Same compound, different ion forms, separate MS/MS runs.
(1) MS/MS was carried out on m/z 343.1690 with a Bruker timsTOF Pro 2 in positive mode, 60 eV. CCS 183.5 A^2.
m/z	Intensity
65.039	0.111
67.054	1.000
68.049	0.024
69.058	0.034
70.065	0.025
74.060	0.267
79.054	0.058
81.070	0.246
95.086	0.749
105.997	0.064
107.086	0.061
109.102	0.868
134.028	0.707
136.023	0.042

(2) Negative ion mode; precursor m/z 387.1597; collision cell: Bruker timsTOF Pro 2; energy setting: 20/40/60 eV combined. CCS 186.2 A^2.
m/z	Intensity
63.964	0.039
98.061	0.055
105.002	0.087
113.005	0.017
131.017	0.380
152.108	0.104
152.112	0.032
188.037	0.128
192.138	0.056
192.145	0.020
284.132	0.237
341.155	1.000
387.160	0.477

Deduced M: 342.1617 from 343.1690 as [M+H]+; 342.1615 from 387.1597 as [M+HCOO]-.
- So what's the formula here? C16H26N2O4S
- Fragment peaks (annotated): from the [M+H]+ precursor, 134.028 C4H8NO2S+, 109.102 C8H13+, 95.086 C7H11+, 74.060 C3H8NO+, 67.054 C5H7+
- Can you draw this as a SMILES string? C1C2CCC(C2)C1CC(=O)N1CCS(=O)(=O)CC1CC(=O)NC
